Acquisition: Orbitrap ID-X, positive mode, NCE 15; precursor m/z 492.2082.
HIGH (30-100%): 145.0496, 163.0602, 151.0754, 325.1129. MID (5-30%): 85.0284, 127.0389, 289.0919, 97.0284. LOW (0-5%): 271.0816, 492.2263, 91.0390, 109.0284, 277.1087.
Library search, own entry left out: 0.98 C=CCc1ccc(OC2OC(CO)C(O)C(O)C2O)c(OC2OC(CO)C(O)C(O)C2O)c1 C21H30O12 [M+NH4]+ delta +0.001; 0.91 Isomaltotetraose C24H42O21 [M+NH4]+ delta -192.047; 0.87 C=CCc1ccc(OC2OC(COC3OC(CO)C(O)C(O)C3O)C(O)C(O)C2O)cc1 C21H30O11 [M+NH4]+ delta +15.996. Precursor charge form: [M+NH4]+. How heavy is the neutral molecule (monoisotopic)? 474.1737. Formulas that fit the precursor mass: C31H23FN2O2 (0.0 ppm), C23H25ClF2N6O (-0.6 ppm), C16H27N8O7P (+0.7 ppm), C21H30O12 (+1.4 ppm), C25H34Cl2F2S (+3.7 ppm); 149 CHNOPSFCl formulas within 5 ppm. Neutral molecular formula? C21H30O12. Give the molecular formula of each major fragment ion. 325.1129 C12H21O10+, 163.0602 C6H11O5+, 151.0754 C9H11O2+, 145.0496 C6H9O4+, 85.0284 C4H5O2+. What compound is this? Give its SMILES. O(c1ccc(CC=C)cc1O)C1OC(COC2OC(CO)C(O)C(O)C2O)C(O)C(O)C1O. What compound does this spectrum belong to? beta-D-Glucopyranoside, 2-hydroxy-4-(2-propen-1-yl)phenyl 6-O-beta-D-glucopyranosyl-.
